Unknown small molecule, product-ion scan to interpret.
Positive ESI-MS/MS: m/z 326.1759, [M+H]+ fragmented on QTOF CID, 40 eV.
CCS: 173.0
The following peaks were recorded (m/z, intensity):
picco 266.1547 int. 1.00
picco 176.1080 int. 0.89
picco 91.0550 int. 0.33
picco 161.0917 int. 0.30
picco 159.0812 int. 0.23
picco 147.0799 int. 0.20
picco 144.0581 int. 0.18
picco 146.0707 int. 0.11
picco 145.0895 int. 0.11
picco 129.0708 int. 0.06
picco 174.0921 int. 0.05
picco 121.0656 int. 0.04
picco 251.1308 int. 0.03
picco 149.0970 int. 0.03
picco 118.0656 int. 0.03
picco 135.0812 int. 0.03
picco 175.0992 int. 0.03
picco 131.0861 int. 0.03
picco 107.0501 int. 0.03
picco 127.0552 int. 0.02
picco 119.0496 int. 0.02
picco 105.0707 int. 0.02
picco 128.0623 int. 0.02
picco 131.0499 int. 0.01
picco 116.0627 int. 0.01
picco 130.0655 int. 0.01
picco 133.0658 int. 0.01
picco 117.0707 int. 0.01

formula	C20H23NO3
smiles	COc1ccc2c(c1)CCN(C(=O)C(OC)c1ccccc1)CC2
name	2-methoxy-1-(7-methoxy-2,3,4,5-tetrahydro-1H-3-benzazepin-3-yl)-2-phenylethan-1-one
